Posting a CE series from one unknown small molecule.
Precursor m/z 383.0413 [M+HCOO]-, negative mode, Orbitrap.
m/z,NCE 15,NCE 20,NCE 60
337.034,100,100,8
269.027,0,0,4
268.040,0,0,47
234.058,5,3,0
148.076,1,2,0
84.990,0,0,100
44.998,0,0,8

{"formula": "C16H10ClF3N2O", "class": "Quinolines and derivatives / Aminoquinolines and derivatives", "smiles": "FC(F)(F)Oc1ccc(Nc2ccc3cccc(Cl)c3n2)cc1"}
